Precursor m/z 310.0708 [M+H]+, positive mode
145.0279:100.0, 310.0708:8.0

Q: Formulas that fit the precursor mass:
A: C17H11NO5 (-0.6 ppm), C11H12N5O4P (+2.7 ppm), C12H11F4NO4 (+3.6 ppm), C12H20ClNO2S2 (+3.6 ppm), C10H8FN7O4 (+4.3 ppm); 34 CHNOPSFCl formulas within 5 ppm
Q: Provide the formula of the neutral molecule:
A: C17H11NO5
Q: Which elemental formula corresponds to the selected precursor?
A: C17H12NO5+
Q: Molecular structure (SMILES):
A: O=C(OCc1cc(-c2ccco2)on1)c1cc2ccccc2o1
Q: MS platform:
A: Orbitrap ID-X
Q: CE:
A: 15% (normalized)
